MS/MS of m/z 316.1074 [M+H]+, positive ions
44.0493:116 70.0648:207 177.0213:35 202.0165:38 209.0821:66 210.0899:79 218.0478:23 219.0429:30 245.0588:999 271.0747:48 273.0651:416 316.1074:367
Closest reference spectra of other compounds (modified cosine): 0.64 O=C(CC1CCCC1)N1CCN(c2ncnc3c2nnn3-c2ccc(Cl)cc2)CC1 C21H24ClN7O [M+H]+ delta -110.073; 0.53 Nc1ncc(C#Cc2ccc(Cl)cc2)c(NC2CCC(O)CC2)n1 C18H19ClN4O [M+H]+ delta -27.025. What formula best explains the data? C14H14ClN7. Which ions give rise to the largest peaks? 273.0651 C12H10ClN6+; 70.0648 C4H8N+; 44.0493 C2H6N+. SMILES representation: Clc1ccc(-n2nnc3c(N4CCNCC4)ncnc32)cc1. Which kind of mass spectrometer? Orbitrap ID-X. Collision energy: NCE 30%.
